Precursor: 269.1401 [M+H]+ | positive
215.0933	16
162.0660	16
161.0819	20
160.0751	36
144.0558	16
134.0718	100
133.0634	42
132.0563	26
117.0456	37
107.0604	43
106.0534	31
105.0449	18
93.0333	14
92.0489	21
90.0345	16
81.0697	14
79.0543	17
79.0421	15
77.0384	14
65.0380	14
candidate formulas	C15H16N4O (+1.5 ppm), C14H21ClN2O (-5.3 ppm), C10H16F4N4 (+6.4 ppm), C9H18F2N4O3 (-7.0 ppm); 18 CHNOPSFCl formulas within 10 ppm
formula	C15H16N4O
smiles	O=C(Nc1ccc(-n2cncn2)cc1)C1CC=CCC1
instrument	Bruker timsTOF Pro 2
collision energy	60 eV
ccs	176.3
